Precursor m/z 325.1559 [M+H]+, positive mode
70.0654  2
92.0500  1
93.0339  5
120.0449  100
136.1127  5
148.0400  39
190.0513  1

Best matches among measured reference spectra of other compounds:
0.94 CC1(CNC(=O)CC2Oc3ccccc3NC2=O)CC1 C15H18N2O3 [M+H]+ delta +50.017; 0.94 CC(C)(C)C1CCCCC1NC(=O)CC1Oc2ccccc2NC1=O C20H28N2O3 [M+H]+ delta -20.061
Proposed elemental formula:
C19H20N2O3
Deduce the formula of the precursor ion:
C19H21N2O3+
What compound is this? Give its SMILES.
O=C1Nc2ccccc2OC1CC(=O)N1CC2C3C=CC(C3)C2C1
Annotated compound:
2-{2-[(2R,6S)-4-azatricyclo[5.2.1.0,2,6]dec-8-en-4-yl]-2-oxoethyl}-3,4-dihydro-2H-1,4-benzoxazin-3-one
Which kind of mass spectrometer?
Bruker timsTOF Pro 2
CE:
60 eV
CCS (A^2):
176.5
